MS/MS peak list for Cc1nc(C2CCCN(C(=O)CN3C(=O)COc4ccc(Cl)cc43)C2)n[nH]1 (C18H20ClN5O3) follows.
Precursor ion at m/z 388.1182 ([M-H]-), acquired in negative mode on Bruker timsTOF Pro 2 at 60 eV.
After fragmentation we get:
95.049 5
96.057 42
108.057 7
151.991 2
154.006 9
163.099 10
165.115 100
179.986 7
182.001 3
Ion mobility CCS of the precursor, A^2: 186.7
